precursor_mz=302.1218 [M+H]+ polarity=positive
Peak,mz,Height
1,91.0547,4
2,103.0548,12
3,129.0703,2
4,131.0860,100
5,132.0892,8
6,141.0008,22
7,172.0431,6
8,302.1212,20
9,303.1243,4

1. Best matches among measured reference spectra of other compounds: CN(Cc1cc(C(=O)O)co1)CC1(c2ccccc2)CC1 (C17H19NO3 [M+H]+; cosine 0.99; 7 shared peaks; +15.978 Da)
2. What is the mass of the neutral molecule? 301.1136
3. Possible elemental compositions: C17H19NO2S (+2.9 ppm), C9H15F4N5O2 (-5.5 ppm), C11H22Cl2FN3O (+7.1 ppm), C10H19F3N3O2P (-7.2 ppm), C12H17F2N5S (-9.1 ppm); 35 CHNOPSFCl formulas within 10 ppm
4. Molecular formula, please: C17H19NO2S
5. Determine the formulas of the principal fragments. 172.0431 C7H10NO2S+; 141.0008 C6H5O2S+; 131.0860 C10H11+; 103.0548 C8H7+; 91.0547 C7H7+
6. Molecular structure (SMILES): CN(Cc1ccc(C(=O)O)s1)CC1(c2ccccc2)CC1
7. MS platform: Bruker timsTOF Pro 2
8. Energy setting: 20 eV
9. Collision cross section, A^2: 167.9
